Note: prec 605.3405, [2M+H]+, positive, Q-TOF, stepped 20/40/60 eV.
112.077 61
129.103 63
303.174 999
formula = C14H26N2O3S
precursor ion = C28H53N4O6S2+
fragments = 129.103 C6H13N2O+, 112.077 C6H10NO+
name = 2-cyclohexyl-N-(1-ethyl-5-oxopyrrolidin-3-yl)ethane-1-sulfonamide
smiles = CCN1CC(NS(=O)(=O)CCC2CCCCC2)CC1=O
